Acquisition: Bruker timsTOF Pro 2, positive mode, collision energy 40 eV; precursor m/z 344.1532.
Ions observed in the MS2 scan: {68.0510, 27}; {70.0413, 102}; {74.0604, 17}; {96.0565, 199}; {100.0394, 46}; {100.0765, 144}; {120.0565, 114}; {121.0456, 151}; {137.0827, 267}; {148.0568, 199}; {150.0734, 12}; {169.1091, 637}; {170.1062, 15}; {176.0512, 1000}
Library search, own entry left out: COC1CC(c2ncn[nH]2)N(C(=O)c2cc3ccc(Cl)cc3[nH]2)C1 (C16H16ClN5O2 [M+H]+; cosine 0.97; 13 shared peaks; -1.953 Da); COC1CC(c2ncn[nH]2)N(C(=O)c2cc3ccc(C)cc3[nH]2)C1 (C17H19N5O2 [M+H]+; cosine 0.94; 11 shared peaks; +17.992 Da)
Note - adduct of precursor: [M+H]+
Molecular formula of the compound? C17H18FN5O2
Can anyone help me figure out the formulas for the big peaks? 176.0512 C10H7FNO+; 148.0568 C9H7FN+; 137.0827 C6H9N4+
Common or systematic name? 6-fluoro-2-[(2S,4R)-4-methoxy-2-(1H-1,2,4-triazol-5-yl)pyrrolidine-1-carbonyl]-4-methyl-1H-indole
Suggested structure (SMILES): COC1CC(c2ncn[nH]2)N(C(=O)c2cc3c(C)cc(F)cc3[nH]2)C1
